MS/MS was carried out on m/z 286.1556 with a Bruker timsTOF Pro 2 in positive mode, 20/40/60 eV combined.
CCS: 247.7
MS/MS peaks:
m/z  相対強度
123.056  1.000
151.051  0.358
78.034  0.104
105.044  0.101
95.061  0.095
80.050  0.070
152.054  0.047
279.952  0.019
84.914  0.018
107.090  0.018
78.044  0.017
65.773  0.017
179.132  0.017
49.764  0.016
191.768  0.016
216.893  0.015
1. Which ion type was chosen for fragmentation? [M+H]+
2. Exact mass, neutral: 285.1477
3. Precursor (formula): C16H20N3O2+
4. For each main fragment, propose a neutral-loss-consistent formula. 151.051 C7H7N2O2+, 123.056 C6H7N2O+, 105.044 C6H5N2+, 95.061 C5H7N2+
5. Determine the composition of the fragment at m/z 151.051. C7H7N2O2+
6. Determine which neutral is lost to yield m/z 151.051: C9H13N
7. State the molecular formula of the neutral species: C16H19N3O2
8. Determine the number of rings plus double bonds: 9
9. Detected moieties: amide; benzene ring
10. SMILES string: Cc1ccc(=O)n(CC(=O)Nc2ccc(C(C)C)cc2)n1
